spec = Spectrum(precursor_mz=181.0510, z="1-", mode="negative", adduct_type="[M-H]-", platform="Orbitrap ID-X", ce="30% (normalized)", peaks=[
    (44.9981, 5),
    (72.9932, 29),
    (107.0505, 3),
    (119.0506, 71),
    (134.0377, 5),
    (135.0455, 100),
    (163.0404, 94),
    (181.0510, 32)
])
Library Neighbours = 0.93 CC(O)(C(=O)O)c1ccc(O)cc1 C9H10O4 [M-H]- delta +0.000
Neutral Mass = 182.0579
Candidate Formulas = C9H10O4 (+2.0 ppm), C7H12F2OS (+3.2 ppm), C6H11FO5 (-4.3 ppm)
Formula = C9H10O4
Fragments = 163.0404 C9H7O3-; 135.0455 C8H7O2-; 119.0506 C8H7O-; 107.0505 C7H7O-; 72.9932 C2HO3-; 44.9981 CHO2-
Neutral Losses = H2O (water) to 163.0404; CH2O2 (formic acid (or H2O + CO)) to 135.0455
Class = Phenylpropanoids and polyketides > Phenylpropanoic acids
Smiles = O=C(O)C(O)Cc1ccc(O)cc1
Name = (+-)-3-(4-Hydroxyphenyl)lactic acid
